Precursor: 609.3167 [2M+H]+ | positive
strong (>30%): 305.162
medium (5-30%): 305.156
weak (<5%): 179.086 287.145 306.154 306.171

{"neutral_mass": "304.1535", "formula": "C15H20N4O3", "precursor_ion": "C30H41N8O6+", "smiles": "Cc1cc(CN(C)C(=O)c2n[nH]c3c2CC(C)OC3C)no1", "instrument": "Bruker timsTOF Pro 2", "collision_energy": "20 eV", "ccs": "249.7"}
